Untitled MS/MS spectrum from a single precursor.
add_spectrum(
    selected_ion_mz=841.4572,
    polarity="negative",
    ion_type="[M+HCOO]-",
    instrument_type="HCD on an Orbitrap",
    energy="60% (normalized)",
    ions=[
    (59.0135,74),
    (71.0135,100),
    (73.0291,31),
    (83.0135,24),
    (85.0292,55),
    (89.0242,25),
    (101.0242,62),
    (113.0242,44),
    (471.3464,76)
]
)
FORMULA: C42H68O14
CLASS: Lipids and lipid-like molecules > Prenol lipids > Terpene glycosides
SMILES: CC1(C)CCC2(C(=O)O)CCC3(C)C(=CCC4C5(C)CCC(OC6OC(CO)C(O)C(O)C6OC6OC(CO)C(O)C(O)C6O)C(C)(CO)C5CCC43C)C2C1
NAME: (3beta,5xi,9xi)-3-{[2-O-(beta-D-Glucopyranosyl)-beta-D-glucopyranosyl]oxy}-23-hydroxyolean-12-en-28-oic acid
MAIN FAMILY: Araliaceae
